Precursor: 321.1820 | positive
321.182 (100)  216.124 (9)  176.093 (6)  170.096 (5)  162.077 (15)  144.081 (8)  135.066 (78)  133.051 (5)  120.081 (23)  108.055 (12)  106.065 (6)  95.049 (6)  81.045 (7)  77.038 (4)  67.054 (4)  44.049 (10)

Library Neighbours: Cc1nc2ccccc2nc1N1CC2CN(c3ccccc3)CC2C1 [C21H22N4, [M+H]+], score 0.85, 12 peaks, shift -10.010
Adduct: [M+H]+
Candidate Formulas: C10H21F5N6 (-0.2 ppm), C18H20N6 (-0.7 ppm), C16H29ClO4 (-2.2 ppm), C17H24N2O4 (+3.5 ppm), C15H26F2N2OS (+4.2 ppm); 12 CHNOPSFCl formulas within 5 ppm
Formula: C18H20N6
Fragments: 216.124 C11H14N5+, 176.093 C8H10N5+, 162.077 C7H8N5+, 144.081 C10H10N+, 135.066 C6H7N4+, 120.081 C8H10N+, 106.065 C7H8N+, 44.049 C2H6N+
Diagnostic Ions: 77.038 = phenyl
Rdbe: 12
Smiles: Cn1ncc2c(N3CC4CN(c5ccccc5)CC4C3)ncnc21
Instrument: Orbitrap ID-X, MSn scans merged into one pseudo-MS2
Collision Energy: stepped or merged NCE 20/40/45/60
